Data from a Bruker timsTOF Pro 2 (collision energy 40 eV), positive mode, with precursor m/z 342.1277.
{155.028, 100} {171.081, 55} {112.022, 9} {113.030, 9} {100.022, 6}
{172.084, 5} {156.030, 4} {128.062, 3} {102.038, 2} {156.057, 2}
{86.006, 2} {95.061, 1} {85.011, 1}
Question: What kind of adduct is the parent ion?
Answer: [M+H]+
Question: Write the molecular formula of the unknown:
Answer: C18H19N3O2S
Question: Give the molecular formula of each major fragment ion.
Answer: 171.081 C12H11O+; 155.028 C6H7N2OS+; 113.030 C5H7NS+; 112.022 C5H6NS+; 100.022 C4H6NS+
Question: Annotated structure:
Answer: COc1ccc2cc(CNC(=O)NCc3scnc3C)ccc2c1
